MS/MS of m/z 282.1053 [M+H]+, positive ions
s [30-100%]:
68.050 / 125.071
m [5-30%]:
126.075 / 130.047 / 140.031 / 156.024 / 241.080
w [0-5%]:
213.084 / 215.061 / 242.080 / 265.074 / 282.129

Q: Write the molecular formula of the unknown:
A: C13H13F2N3O2
Q: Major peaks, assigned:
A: 241.080 C11H11F2N2O2+; 140.031 C7H4F2N+; 130.047 C6H6F2N+; 125.071 C6H9N2O+; 68.050 C4H6N+
Q: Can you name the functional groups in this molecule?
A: amide; nitrile; benzene ring; aryl fluoride
Q: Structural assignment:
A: CC(CC#N)N(C)C(=O)C(=O)Nc1cc(F)cc(F)c1
Q: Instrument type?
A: Bruker timsTOF Pro 2
Q: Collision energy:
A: 20 eV
Q: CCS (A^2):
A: 163.5
